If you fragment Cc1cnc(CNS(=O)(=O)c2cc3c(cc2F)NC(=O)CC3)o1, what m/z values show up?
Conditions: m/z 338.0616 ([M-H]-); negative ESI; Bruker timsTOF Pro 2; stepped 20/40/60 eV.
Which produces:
>30%: m/z 163.044, 338.062 [C14H13FN3O4S-]
5-30%: m/z 135.049, 162.037 [C9H5FNO-], 164.052 [C9H7FNO-], 178.055, 243.025 [C9H8FN2O3S-]
<5%: m/z 134.041 [C8H5FN-], 179.046, 223.018 [C9H7N2O3S-]
